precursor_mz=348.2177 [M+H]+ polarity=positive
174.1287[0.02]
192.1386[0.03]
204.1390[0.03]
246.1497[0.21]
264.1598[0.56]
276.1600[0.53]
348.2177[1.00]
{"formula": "C20H29NO4", "fragments": "276.1600 C16H22NO3+, 264.1598 C15H22NO3+, 246.1497 C15H20NO2+", "groups": "amide; alcohol; benzene ring; piperidine", "smiles": "O=C(CCOC1CCOCC1)N1CCC(c2ccccc2)C(CO)C1", "instrument": "Bruker timsTOF Pro 2", "collision_energy": "20 eV", "ccs": "189.5"}
